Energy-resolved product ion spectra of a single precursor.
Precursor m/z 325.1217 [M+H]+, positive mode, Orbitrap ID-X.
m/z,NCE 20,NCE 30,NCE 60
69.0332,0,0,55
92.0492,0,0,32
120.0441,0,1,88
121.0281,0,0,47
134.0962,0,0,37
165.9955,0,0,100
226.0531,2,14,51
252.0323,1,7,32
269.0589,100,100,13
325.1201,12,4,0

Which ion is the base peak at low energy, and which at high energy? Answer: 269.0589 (C11H13N2O4S+) and 165.9955 (C7H4NO2S+), respectively.
fragments	269.0589 C11H13N2O4S+; 252.0323 C11H10NO4S+; 226.0531 C10H12NO3S+; 165.9955 C7H4NO2S+; 134.0962 C9H12N+; 120.0441 C7H6NO+; 92.0492 C6H6N+; 69.0332 C4H5O+
formula	C15H20N2O4S
name	N-(tert-butyl)-4-(4-methyl-1,1-dioxido-3-oxo-2-isothiazolidinyl)benzamide
smiles	CC1CS(=O)(=O)N(c2ccc(C(=O)NC(C)(C)C)cc2)C1=O
